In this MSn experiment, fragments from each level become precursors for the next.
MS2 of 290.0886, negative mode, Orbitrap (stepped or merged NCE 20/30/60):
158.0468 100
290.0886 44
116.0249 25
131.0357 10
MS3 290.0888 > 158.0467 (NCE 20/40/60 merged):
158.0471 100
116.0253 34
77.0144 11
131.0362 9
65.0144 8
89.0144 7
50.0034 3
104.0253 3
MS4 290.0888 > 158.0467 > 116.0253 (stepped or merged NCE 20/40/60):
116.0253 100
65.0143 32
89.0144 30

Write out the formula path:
C12H12N5O4- -(C5H8O4)-> C7H4N5- -(CH2N2)-> C6H2N3-
1. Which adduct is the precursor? [M-H]-
2. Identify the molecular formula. C12H13N5O4
3. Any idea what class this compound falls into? Pyrrolopyrimidine nucleosides and nucleotides
4. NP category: Carbohydrates / Nucleosides
5. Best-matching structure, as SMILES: N#Cc1cn(C2OC(CO)C(O)C2O)c2ncnc(N)c12
6. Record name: Toyocamycin
